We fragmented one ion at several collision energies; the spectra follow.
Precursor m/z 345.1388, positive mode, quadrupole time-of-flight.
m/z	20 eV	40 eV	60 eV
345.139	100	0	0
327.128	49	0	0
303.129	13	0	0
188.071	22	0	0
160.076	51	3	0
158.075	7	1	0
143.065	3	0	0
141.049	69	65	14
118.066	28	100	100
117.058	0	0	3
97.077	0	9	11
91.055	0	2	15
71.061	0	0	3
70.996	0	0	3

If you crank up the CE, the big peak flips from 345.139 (C17H21N4O2S+) to 118.066 (C8H8N+).
Question: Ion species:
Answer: [M+H]+
Question: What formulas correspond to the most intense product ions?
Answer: 327.128 C17H19N4OS+; 303.129 C15H19N4OS+; 188.071 C11H10NO2+; 160.076 C10H10NO+; 141.049 C6H9N2S+; 118.066 C8H8N+; 97.077 C5H9N2+; 91.055 C7H7+
Question: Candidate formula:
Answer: C17H20N4O2S
Question: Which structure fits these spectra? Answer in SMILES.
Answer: CC(=O)N1c2ccccc2CC1C(=O)NCc1csc(N(C)C)n1
Question: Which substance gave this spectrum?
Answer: (2S)-1-acetyl-N-{[2-(dimethylamino)-1,3-thiazol-4-yl]methyl}-2,3-dihydro-1H-indole-2-carboxamide
